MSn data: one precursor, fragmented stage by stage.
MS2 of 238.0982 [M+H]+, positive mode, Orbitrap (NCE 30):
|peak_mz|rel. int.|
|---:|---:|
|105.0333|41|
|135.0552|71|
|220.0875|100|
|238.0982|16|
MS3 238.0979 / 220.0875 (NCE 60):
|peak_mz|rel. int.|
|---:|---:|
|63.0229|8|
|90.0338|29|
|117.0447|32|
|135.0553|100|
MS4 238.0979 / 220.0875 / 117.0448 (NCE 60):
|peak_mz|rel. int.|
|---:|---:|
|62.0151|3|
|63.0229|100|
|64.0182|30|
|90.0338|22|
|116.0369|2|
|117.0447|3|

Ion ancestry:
C14H12N3O+, minus H2O gives C14H10N3+, minus C7H5N gives C7H5N2+
formula: C14H11N3O
class: Organoheterocyclic compounds / Pyrrolopyridines
name: OAC1
smiles: c1ccccc1C(=O)Nc1cc2cc[nH]c2cn1
